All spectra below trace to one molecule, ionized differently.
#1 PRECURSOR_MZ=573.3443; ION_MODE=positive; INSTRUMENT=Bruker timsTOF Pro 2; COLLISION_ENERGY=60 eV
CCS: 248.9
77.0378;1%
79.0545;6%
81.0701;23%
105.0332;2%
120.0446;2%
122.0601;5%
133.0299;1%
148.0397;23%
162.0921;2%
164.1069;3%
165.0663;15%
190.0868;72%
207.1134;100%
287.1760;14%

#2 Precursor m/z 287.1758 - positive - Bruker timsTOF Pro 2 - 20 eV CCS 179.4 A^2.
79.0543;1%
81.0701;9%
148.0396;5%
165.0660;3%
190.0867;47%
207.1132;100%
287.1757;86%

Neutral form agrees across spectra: 286.1685 from 573.3443 as [2M+H]+; 286.1685 from 287.1758 as [M+H]+.
Neutral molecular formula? C17H22N2O2. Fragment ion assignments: from the [2M+H]+ precursor, 207.1134 C11H15N2O2+, 190.0868 C11H12NO2+, 165.0663 C8H9N2O2+, 148.0397 C8H6NO2+, 81.0701 C6H9+. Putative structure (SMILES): C1=CCCC(NC(=O)c2cccc(C(=O)NCCC)c2)C1. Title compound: N1-(cyclohex-3-en-1-yl)-N3-propylbenzene-1,3-dicarboxamide.
